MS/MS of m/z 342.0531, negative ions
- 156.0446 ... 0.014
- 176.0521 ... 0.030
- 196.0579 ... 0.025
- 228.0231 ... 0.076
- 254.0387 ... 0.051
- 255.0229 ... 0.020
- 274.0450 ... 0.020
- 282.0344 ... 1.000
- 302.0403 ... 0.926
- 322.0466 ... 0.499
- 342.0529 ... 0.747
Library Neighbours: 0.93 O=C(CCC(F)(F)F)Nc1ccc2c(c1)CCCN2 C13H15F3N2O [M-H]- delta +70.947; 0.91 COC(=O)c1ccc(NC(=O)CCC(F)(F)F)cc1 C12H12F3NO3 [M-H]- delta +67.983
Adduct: [M-H]-
Formula: C14H12F3N3O2S
Smiles: C(=O)(Nc1nccs1)c1ccc(NC(=O)CCC(F)(F)F)cc1
Name: N-(1,3-thiazol-2-yl)-4-(4,4,4-trifluorobutanamido)benzamide
Instrument: Bruker timsTOF Pro 2
Collision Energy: 20 eV
Ccs: 177.4
